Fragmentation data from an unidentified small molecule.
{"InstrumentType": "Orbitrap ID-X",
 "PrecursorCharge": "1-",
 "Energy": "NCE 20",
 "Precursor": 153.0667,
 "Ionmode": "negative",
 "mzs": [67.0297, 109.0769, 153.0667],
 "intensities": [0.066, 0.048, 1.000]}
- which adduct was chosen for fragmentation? [M-H]-
- Monoisotopic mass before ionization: 154.0742
- Deduce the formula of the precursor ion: C7H9N2O2-
- Fragment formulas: 109.0769 C6H9N2-; 67.0297 C3H3N2-
- State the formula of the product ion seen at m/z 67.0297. C3H3N2-
- Which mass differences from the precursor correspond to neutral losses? CO2 (carbon dioxide) to 109.0769
- What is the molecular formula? C7H10N2O2
- how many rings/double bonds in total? 4
- Which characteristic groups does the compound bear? carboxylic acid; pyrazole
- Compound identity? 2-(1H-pyrazol-1-yl)butanoic acid
- Inferred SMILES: c1ccnn1C(CC)C(=O)O
